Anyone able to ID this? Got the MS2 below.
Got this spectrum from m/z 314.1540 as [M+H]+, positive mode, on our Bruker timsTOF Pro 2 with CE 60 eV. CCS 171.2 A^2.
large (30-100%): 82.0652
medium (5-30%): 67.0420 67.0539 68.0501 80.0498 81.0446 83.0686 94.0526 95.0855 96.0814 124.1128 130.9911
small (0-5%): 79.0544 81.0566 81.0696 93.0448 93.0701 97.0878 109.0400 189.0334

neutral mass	313.1460
precursor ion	C14H24N3O3S+
fragments	130.9911 C3H3N2O2S+, 96.0814 C6H10N+, 82.0652 C5H8N+
formula	C14H23N3O3S
rdbe	5
groups	methoxy, sulfonamide, piperidine, pyrazole
smiles	C(COC)n1cc(S(=O)(=O)N2CCC3(CCC3)CC2)cn1
name	7-{[1-(2-methoxyethyl)-1H-pyrazol-4-yl]sulfonyl}-7-azaspiro[3.5]nonane
